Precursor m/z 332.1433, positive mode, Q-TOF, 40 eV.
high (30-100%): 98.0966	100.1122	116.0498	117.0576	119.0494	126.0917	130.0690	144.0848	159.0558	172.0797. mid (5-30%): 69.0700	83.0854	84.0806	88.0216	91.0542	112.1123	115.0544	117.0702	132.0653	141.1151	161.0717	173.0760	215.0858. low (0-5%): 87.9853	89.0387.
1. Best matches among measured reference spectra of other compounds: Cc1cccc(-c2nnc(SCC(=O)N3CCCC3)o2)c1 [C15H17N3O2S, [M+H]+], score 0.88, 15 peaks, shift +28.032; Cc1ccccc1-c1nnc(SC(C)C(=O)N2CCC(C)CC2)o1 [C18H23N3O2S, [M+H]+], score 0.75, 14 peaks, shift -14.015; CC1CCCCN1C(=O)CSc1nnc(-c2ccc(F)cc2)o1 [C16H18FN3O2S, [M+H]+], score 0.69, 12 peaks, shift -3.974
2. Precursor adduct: [M+H]+
3. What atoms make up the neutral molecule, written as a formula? C17H21N3O2S
4. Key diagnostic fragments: 84.0806 = tetrahydropyridinium (piperidine type)
5. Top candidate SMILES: C(=O)(CSc1nnc(-c2ccccc2C)o1)N1CCC(C)CC1
